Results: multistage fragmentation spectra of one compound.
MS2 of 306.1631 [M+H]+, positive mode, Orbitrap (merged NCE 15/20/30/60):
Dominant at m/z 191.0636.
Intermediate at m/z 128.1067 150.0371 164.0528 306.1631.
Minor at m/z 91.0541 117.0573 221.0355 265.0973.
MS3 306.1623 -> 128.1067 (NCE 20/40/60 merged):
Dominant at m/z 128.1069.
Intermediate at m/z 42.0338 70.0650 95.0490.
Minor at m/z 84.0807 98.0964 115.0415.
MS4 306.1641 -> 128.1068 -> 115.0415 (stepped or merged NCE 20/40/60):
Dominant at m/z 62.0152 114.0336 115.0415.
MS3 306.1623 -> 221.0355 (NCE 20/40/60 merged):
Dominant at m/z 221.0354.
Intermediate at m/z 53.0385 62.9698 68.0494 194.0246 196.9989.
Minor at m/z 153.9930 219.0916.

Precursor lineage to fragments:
C16H24N3OS+ -(C9H10N2S)-> C7H14NO+
1. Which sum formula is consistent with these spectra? C16H23N3OS
2. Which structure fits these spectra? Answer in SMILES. C(NCC1CCCCO1)c1sc2nc(C)nc(C)c2c1C
